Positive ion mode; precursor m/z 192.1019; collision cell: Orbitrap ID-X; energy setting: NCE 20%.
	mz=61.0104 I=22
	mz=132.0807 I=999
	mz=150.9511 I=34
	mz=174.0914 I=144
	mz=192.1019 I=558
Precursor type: [M+H]+
What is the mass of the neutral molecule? 191.0946
Write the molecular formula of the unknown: C11H13NO2
Formula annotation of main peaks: 174.0914 C11H12NO+; 132.0807 C9H10N+
Which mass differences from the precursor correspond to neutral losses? H2O (water) to 174.0914, C2H4O2 (acetic acid) to 132.0807
Sum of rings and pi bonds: 6
Translate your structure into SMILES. CN1CC(CC(=O)O)c2ccccc21
